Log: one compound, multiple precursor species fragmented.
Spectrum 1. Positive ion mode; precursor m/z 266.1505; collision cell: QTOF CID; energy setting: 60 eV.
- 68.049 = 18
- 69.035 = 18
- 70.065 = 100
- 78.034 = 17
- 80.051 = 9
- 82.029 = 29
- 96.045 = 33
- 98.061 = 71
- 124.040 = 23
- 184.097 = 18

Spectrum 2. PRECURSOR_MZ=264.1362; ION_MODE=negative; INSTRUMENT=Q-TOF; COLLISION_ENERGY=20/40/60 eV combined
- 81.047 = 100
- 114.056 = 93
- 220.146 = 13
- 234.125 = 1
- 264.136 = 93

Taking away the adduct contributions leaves 265.1432 from 266.1505 as [M+H]+, 265.1435 from 264.1362 as [M-H]-.
Question: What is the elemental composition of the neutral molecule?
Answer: C13H19N3O3
Question: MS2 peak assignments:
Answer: from the [M+H]+ precursor, 124.040 C6H6NO2+; 98.061 C5H8NO+; 96.045 C5H6NO+; 82.029 C4H4NO+; 70.065 C4H8N+
Question: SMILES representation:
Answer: Cc1nccn1CCCC(=O)N1CCC(C(=O)O)C1
Question: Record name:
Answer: 1-[4-(2-methyl-1H-imidazol-1-yl)butanoyl]pyrrolidine-3-carboxylic acid
